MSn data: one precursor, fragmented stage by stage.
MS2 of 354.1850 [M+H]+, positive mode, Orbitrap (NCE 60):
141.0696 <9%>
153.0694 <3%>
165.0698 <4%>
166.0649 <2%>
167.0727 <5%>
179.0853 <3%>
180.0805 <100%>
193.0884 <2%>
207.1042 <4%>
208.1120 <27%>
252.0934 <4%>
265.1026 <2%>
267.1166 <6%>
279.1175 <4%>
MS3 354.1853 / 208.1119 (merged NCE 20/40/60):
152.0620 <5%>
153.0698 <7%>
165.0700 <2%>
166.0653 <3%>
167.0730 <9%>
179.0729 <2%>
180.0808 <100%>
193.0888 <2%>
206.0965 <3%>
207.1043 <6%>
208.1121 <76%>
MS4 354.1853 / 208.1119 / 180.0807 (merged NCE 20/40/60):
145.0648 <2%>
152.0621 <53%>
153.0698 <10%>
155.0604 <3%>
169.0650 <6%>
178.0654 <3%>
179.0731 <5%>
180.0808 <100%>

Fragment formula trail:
C25H24NO+, minus C10H10O gives C15H14N+, minus C2H4 gives C13H10N+
{"formula": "C25H23NO", "smiles": "c12ccccc1cc(C(O)(c1ccc3ccccc3c1)C1CCCN1)cc2", "name": "(R)-DI-2-NAPHTHYLPROLINOL"}
